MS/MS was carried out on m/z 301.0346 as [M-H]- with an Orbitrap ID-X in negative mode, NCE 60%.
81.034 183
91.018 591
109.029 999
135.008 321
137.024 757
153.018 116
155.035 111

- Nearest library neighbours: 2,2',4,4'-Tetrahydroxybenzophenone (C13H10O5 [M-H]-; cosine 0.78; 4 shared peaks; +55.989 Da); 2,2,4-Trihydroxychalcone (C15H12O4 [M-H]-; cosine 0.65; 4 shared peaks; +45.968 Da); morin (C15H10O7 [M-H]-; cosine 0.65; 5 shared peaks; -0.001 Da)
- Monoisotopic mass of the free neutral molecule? 302.0427
- Formula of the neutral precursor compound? C15H10O7
- Neutral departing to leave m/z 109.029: C9H4O5
- Compound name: Robinetin
- Deduced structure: O=c1c(O)c(-c2cc(O)c(O)c(O)c2)oc2cc(O)ccc12
